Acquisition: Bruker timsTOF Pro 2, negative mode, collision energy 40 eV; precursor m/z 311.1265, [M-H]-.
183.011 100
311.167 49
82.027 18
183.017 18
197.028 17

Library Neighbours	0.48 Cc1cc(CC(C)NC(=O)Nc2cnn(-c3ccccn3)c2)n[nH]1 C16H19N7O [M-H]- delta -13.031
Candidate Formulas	C15H16N6O2 (+1.0 ppm), C20H21FS (-3.3 ppm), C14H26ClFO2S (+3.7 ppm), C13H15F3N6 (+8.8 ppm); 40 CHNOPSFCl formulas within 10 ppm
Formula	C15H16N6O2
Precursor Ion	C15H15N6O2-
Groups	amide, pyrrolidine, imidazole
Smiles	Cc1ocnc1C(=O)N1CCC(Nc2ccc3nccn3n2)C1
